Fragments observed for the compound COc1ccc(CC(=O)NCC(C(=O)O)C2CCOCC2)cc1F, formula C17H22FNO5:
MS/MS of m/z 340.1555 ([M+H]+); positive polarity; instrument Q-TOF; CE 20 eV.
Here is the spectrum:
- s, over 30%: 95.049 [C6H7O+]; 139.076 [C8H11O2+]; 322.146 [C17H21FNO4+]
- m, 5 to 30%: 95.086 [C7H11+]; 156.102 [C8H14NO2+]; 168.082 [C9H11FNO+]; 174.112 [C8H16NO3+]; 184.077 [C9H11FNO2+]; 196.077 [C10H11FNO2+]; 340.157 [C17H23FNO5+]
- w, up to 5%: 83.049 [C5H7O+]; 127.075 [C7H11O2+]; 157.089
